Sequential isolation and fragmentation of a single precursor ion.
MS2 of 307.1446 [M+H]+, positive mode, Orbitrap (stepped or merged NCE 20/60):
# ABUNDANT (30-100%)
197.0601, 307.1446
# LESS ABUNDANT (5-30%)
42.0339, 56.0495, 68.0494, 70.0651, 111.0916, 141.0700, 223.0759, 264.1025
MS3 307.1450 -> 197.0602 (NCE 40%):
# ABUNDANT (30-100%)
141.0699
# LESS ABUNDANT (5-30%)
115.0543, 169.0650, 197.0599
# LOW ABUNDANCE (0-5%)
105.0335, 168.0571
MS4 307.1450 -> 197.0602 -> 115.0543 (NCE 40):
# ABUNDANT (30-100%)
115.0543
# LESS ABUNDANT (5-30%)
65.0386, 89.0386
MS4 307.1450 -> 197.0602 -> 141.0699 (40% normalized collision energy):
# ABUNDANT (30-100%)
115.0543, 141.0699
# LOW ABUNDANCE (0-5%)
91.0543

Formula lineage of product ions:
C19H19N2O2+ -(C6H10N2)-> C13H9O2+ -(C2O2)-> C11H9+
1. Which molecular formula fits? C19H18N2O2
2. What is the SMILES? O=c1cc(N2CCNCC2)oc2c(-c3ccccc3)cccc12
